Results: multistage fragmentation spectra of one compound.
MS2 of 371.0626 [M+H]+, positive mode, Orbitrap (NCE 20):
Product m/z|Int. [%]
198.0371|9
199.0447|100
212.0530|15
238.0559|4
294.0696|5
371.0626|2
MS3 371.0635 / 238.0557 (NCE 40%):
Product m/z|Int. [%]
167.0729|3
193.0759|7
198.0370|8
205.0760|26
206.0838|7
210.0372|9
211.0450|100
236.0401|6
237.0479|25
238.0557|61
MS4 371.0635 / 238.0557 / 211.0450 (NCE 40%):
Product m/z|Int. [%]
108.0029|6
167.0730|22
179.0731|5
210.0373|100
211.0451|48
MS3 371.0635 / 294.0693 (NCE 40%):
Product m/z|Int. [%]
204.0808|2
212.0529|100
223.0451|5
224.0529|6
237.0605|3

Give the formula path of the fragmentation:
C17H15N4O2S2+, minus CH3NOS gives C16H12N3OS+
Predicted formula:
C17H14N4O2S2
Identified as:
2-{[5-(10H-phenothiazin-10-ylmethyl)-1,3,4-oxadiazol-2-yl]sulfanyl}acetamide
Translate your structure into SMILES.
c1cccc2c1Sc1ccccc1N2Cc1nnc(SCC(N)=O)o1
